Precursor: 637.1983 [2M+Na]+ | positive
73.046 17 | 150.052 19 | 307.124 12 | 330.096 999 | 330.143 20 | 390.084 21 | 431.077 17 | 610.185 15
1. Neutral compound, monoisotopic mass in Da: 307.1056
2. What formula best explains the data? C15H17NO6
3. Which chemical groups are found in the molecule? carboxylic acid; amide; benzene ring; morpholine
4. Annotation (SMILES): O=C(O)CC1COCCN1C(=O)Cc1ccc2c(c1)OCO2
5. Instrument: Bruker timsTOF Pro 2
6. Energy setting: 20/40/60 eV combined
